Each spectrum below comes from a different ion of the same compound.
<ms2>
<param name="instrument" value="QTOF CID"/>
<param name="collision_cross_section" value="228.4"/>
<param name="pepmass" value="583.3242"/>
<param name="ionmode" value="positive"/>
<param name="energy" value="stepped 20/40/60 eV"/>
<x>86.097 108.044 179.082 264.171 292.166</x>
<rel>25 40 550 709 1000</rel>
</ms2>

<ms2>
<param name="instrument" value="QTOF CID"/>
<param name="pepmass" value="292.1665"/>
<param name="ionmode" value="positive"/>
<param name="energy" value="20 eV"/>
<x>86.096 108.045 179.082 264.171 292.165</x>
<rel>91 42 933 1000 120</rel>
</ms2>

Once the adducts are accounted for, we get 291.1585 from 583.3242 as [2M+H]+, 291.1592 from 292.1665 as [M+H]+.
Question: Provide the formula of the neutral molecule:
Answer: C15H21N3O3
Question: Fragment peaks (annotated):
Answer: from the [2M+H]+ precursor, 292.166 C15H22N3O3+, 264.171 C14H22N3O2+, 179.082 C9H11N2O2+, 108.044 C6H6NO+
Question: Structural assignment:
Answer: CC(C)CC1C(=O)NCCN1C(=O)c1cc(C2CC2)no1
